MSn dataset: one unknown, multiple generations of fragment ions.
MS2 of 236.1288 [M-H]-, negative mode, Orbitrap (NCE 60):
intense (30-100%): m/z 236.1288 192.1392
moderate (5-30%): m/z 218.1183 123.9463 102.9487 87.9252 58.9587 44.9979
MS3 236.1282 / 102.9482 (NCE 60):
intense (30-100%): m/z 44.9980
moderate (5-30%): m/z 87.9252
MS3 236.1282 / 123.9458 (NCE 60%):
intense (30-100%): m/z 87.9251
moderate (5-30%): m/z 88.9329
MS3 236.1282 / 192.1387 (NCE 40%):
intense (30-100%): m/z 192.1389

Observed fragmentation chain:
C13H18NO3-, minus CO2 gives C12H18NO-
formula	C13H19NO3
name	1-adamantecarboxylic acid glycine
smiles	C1C2CC3CC(C2)CC1(C(=O)NCC(=O)O)C3
